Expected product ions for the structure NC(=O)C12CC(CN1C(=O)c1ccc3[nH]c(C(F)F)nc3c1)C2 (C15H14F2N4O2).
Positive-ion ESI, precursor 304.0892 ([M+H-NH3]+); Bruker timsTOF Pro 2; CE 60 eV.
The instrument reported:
short, <5%: 102.035 181.058 208.080. medium, 5-30%: 90.034 [C6H4N+] 116.038 120.025 127.029 [C8H3N2+] 140.031 147.036 175.031 187.067 207.073. tall, >30%: 117.045 [C7H5N2+] 167.042 [C8H5F2N2+] 195.042.
